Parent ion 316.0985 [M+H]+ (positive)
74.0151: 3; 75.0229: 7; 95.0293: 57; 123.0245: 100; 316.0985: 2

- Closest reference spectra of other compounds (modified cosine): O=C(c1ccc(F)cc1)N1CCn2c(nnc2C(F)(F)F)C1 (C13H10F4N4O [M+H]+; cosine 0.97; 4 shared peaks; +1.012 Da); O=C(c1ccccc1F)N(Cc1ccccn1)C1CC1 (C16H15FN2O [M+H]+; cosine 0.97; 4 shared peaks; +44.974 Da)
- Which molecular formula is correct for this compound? C17H14FNO4
- Ion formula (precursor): C17H15FNO4+
- Which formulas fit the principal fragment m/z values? 123.0245 C7H4FO+, 95.0293 C6H4F+, 75.0229 C6H3+
- Write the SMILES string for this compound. COC(=O)C1CN(C(=O)c2cccc(F)c2)c2ccccc2O1
- Common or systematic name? methyl 4-(3-fluorobenzoyl)-3,4-dihydro-2H-1,4-benzoxazine-2-carboxylate
- MS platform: Bruker timsTOF Pro 2
- Which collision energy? 20/40/60 eV combined
- CCS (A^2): 163.8
